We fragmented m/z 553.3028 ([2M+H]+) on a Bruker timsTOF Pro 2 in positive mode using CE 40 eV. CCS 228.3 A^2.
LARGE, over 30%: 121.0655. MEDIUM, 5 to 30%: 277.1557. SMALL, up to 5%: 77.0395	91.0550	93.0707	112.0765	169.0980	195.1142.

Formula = C15H20N2O3
Precursor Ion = C30H41N4O6+
Fragments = 277.1557 C15H21N2O3+; 195.1142 C10H15N2O2+; 121.0655 C8H9O+
Name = 5-{4H,5H,6H,7H,8H-furo[3,2-c]azepine-5-carbonyl}-5-methylpiperidin-2-one
Smiles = CC1(C(=O)N2CCCc3occc3C2)CCC(=O)NC1
